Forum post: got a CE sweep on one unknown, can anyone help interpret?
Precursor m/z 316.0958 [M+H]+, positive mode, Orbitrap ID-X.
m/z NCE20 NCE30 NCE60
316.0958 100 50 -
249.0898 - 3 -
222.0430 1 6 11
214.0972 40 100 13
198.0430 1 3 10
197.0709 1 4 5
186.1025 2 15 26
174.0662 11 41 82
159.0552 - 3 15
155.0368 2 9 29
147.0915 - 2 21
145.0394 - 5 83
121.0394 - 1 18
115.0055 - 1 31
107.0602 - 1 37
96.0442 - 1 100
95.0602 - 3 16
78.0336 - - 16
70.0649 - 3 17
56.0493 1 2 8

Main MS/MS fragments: 214.0972 C12H12N3O+, 186.1025 C11H12N3+, 174.0662 C9H8N3O+, 159.0552 C9H7N2O+, 155.0368 C7H8ClN2+, 145.0394 C8H5N2O+, 115.0055 C4H4ClN2+, 107.0602 C6H7N2+. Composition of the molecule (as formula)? C15H14ClN5O. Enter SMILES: O=c1cc(N2CC(Cn3cc(Cl)cn3)C2)nc2ccccn12.
